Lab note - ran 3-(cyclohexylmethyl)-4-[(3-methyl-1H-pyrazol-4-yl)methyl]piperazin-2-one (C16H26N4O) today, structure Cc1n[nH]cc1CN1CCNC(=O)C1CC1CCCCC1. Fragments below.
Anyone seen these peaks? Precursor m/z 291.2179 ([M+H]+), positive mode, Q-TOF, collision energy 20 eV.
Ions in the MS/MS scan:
Dominant [>30%]:
95.0608; 197.1651
Intermediate [5-30%]:
169.1709
Minor [<5%]:
195.1499; 291.2178
Ion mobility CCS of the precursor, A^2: 170.9
